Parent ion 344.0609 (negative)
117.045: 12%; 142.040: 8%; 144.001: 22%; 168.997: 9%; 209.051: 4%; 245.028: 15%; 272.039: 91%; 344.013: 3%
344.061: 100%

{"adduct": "[M-H]-", "candidate_formulas": "C17H13ClFN3O2 (+0.4 ppm), C17H15NO5S (+3.1 ppm), C15H17F2NO2S2 (+3.8 ppm), C16H18Cl2FNO2 (-4.9 ppm); 43 CHNOPSFCl formulas within 5 ppm", "formula": "C17H13ClFN3O2", "fragments": "272.039 C14H8ClFN3-; 144.001 C6H4ClFN-; 142.040 C8H4N3-", "smiles": "CCOC(=O)c1nc(Nc2ccc(F)c(Cl)c2)c2ccccc2n1", "name": "ethyl 4-[(3-chloro-4-fluorophenyl)amino]quinazoline-2-carboxylate", "instrument": "Orbitrap ID-X", "collision_energy": "merged NCE 20/45/60"}
